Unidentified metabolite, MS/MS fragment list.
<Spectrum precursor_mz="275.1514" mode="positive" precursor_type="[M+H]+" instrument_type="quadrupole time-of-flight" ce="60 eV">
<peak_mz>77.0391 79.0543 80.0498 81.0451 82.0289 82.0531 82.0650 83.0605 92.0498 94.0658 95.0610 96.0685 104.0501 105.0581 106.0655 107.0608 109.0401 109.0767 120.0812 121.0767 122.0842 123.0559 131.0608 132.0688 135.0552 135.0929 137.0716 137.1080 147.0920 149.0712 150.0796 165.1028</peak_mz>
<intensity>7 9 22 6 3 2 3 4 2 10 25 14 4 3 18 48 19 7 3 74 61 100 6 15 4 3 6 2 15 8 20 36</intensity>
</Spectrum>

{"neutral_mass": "274.1430", "precursor_ion": "C14H19N4O2+", "fragments": "165.1028 C9H13N2O+, 123.0559 C6H7N2O+, 122.0842 C7H10N2+, 121.0767 C7H9N2+, 95.0610 C5H7N2+", "formula": "C14H18N4O2", "rdbe": "8", "smiles": "c1c(C(=O)Nc2ccncc2O)c(C(C)(C)C)nn1C"}
